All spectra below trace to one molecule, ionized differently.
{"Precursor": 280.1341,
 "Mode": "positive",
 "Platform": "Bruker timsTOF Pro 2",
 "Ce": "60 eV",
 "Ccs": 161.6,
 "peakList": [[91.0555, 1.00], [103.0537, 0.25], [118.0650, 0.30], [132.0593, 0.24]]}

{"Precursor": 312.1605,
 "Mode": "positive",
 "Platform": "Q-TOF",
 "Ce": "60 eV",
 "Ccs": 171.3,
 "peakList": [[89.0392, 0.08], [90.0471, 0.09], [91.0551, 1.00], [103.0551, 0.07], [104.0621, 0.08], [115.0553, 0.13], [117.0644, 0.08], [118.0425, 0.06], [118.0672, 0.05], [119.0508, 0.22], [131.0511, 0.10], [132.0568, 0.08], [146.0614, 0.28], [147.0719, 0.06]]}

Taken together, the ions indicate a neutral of 311.1530 from 280.1341 as [M+H-CH3OH]+; 311.1532 from 312.1605 as [M+H]+.
1. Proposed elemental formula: C19H21NO3
2. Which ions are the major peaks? from the [M+H]+ precursor, 146.0614 C9H8NO+, 131.0511 C9H7O+, 119.0508 C8H7O+, 115.0553 C9H7+, 91.0551 C7H7+
3. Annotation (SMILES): COCc1ccccc1C(=O)N1CCc2cccc(OC)c2C1
